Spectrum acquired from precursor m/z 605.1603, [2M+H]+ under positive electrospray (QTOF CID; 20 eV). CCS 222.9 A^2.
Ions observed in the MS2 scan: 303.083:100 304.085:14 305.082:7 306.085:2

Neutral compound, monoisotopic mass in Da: 302.0759. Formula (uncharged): C12H18N2O3S2. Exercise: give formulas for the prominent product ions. 303.083 C12H19N2O3S2+.
